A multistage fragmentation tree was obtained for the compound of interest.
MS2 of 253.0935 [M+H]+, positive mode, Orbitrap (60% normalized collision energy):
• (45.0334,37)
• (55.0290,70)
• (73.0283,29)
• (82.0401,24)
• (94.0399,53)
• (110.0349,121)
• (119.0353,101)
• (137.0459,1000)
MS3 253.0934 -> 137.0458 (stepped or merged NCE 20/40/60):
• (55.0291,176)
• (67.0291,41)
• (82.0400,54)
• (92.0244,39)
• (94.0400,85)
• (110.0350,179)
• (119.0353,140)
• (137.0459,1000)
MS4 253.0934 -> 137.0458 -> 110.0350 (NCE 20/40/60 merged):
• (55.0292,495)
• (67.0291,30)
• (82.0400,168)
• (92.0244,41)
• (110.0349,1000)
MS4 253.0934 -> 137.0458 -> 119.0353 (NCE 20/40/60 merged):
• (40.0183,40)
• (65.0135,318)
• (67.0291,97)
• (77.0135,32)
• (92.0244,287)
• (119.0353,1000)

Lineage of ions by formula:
C10H13N4O4+ -(C5H8O3)-> C5H5N4O+ -(CHN)-> C4H4N3O+
C10H13N4O4+ -(C5H8O3)-> C5H5N4O+ -(H2O)-> C5H3N4+
{"formula": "C10H12N4O4", "class": "Purine 2-deoxyribonucleosides", "np_class": "Carbohydrates; Nucleosides", "smiles": "O=c1nc[nH]c2c1ncn2C1CC(O)C(CO)O1", "name": "2'-Deoxyinosine"}
